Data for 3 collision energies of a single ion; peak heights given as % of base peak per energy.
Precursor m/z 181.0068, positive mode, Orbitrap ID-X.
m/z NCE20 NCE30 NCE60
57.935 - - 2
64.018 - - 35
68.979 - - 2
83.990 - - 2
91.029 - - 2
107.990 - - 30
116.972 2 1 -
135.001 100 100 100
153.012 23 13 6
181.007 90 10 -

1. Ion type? [M+H]+
2. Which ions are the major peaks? 153.012 C6H5N2OS+; 135.001 C6H3N2S+
3. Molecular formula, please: C7H4N2O2S
4. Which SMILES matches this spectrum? c1nc(C(=O)O)c2ccsc2n1
